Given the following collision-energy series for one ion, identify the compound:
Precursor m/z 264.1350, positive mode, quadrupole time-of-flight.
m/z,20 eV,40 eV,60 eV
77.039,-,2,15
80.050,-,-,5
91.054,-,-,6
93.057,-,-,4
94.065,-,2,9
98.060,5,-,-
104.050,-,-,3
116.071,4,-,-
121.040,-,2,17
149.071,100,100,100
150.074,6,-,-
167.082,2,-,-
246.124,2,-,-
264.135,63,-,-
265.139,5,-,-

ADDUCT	[M+H]+
FRAGMENTS	149.071 C8H9N2O+; 121.040 C6H5N2O+
FORMULA	C13H17N3O3
NAME	1-(4,5,6,7-tetrahydro-1H-indazole-3-carbonyl)pyrrolidine-3-carboxylic acid
SMILES	c12[nH]nc(C(=O)N3CCC(C(=O)O)C3)c1CCCC2
